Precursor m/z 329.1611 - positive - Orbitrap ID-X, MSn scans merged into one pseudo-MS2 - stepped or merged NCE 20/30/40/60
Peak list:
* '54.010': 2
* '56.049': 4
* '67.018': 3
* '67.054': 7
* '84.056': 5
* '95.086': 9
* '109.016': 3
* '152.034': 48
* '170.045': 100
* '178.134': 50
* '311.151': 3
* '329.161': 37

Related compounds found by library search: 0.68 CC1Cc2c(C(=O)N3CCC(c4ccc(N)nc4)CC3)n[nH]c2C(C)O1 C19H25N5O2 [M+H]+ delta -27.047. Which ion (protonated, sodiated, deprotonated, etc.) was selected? [M+H]+. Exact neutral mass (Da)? 328.1535. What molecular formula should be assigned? C17H20N4O3. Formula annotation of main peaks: 178.134 C10H16N3+, 152.034 C7H6NO3+, 109.016 C5H3NO2+, 95.086 C7H11+, 84.056 C3H6N3+, 67.054 C5H7+. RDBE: 10. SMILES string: COc1cc[nH]c(=O)c1C(=O)Nc1cc(C2CC3CCC2C3)[nH]n1.
